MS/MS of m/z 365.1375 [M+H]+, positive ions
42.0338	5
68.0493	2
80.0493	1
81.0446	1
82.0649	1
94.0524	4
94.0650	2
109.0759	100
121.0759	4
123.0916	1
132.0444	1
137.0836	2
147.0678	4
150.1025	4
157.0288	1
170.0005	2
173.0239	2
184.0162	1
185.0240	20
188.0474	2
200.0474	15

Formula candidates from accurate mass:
C17H21ClN4O3 (0.0 ppm), C15H25F5S2 (-4.3 ppm), C14H28Cl2F2N2S (-4.4 ppm); 56 CHNOPSFCl formulas within 5 ppm
Which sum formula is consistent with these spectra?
C17H21ClN4O3
Exercise: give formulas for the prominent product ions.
200.0474 C9H11ClNO2+, 109.0759 C6H9N2+, 42.0338 C2H4N+
Determine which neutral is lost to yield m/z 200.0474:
C8H11N3O
Structural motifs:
amide; methoxy; tertiary amine; benzene ring; imidazole; aryl chloride
Compound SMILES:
COc1cc(OC)c(NC(=O)CN2CCc3c(ncn3C)C2)cc1Cl
Instrument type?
Orbitrap ID-X
Collision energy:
NCE 60
